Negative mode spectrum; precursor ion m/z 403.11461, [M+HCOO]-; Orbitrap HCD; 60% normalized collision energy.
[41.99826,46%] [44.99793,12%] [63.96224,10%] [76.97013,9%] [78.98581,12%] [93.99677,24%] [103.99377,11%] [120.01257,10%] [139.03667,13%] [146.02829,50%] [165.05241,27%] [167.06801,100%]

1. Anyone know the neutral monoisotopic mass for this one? 358.1163
2. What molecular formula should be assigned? C16H20F2N2O3S
3. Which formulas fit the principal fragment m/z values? 167.06801 C10H9F2-; 146.02829 C5H8NO2S-; 41.99826 CNO-
4. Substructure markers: 41.99826 = cyanate
5. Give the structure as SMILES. CC1(c2ccc(F)c(F)c2)CC1C(=O)NC1CC(NS(C)(=O)=O)C1
